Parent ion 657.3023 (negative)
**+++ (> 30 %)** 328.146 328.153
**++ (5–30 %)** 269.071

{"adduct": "[2M-H]-", "formula": "C18H20FN3O2", "smiles": "CC(C)NC(=O)NCc1cccc(NC(=O)c2cccc(F)c2)c1", "instrument": "Bruker timsTOF Pro 2", "collision_energy": "40 eV", "ccs": "248.6"}
